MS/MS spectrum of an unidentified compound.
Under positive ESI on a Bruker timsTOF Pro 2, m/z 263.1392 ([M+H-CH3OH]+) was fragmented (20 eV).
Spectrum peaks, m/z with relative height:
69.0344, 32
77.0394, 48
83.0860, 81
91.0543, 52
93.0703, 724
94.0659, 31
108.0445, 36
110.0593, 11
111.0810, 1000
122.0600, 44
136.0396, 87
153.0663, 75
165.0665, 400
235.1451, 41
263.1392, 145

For [M+H-CH3OH]+ the neutral molecule weighs 263.1392 + 31.0189 = 294.1581.
Candidates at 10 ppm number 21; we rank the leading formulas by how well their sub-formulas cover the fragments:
C15H22N2O4 +0.6 ppm, 100%
C8H22N8O2S -1.7 ppm, 100%
C11H18N8O2 +9.7 ppm, 98%
C8H19FN8O3 +5.9 ppm, 97%
C10H23ClN6O2 +3.5 ppm, 93%
Fragment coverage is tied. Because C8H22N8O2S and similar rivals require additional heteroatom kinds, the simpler C15H22N2O4 is chosen (+0.6 ppm; RDBE 6).
Which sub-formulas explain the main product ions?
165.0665 C8H9N2O2+, loss of C6H10O
153.0663 C7H9N2O2+, loss of C7H10O
136.0396 C7H6NO2+, loss of C7H13NO
122.0600 C7H8NO+, loss of C7H11NO2
111.0810 C7H11O+, loss of C7H8N2O2
93.0703 C7H9+, loss of C7H10N2O3
91.0543 C7H7+, loss of C7H12N2O3
83.0860 C6H11+, loss of C8H8N2O3
77.0394 C6H5+, loss of C8H14N2O3
These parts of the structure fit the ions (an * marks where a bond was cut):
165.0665 *CNC(=O)c1cc(C2CC2)on1
153.0663 *NC(=O)c1cc(C2CC2)on1
136.0396 *C(=O)c1cc(C2CC2)on1
111.0810 *CC(CC(C)C)C(*)=O
Record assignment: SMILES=N(CC(CC(C)C)C(=O)OC)C(=O)c1cc(C2CC2)on1; formula=C15H22N2O4
